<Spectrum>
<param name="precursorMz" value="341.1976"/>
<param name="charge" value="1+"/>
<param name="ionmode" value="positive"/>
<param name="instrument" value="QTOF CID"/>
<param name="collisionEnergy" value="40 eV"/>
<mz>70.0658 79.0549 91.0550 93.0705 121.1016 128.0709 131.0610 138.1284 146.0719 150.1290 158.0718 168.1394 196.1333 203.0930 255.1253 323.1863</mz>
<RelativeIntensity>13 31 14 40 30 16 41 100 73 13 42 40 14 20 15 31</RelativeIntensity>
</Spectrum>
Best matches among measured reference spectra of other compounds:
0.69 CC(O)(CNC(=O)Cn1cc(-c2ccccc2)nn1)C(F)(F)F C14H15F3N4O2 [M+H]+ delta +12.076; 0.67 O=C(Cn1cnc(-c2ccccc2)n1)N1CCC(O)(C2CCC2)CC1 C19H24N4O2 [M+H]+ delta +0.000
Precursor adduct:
[M+H]+
Possible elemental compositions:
C19H24N4O2 (+1.2 ppm), C16H34ClO3P (-9.1 ppm), C7H21F5N10 (+9.5 ppm); 38 CHNOPSFCl formulas within 10 ppm
Best-fit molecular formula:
C19H24N4O2
Formula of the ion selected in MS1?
C19H25N4O2+
Main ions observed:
323.1863 C19H23N4O+, 168.1394 C10H18NO+, 158.0718 C9H8N3+, 146.0719 C8H8N3+, 138.1284 C9H16N+, 121.1016 C9H13+, 93.0705 C7H9+, 79.0549 C6H7+
Structure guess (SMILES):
O=C(Cn1cnc(-c2ccccc2)n1)N1CCCC1C1CCCC1O
